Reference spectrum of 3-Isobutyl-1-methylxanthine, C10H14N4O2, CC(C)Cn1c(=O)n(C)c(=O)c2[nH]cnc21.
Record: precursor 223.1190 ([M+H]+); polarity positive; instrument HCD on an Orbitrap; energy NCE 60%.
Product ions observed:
large (30-100%): m/z 110.0346
medium (5-30%): m/z 55.0289,82.0397,167.0564 [C6H7N4O2+]
small (0-5%): m/z 57.0697 [C4H9+],128.0453
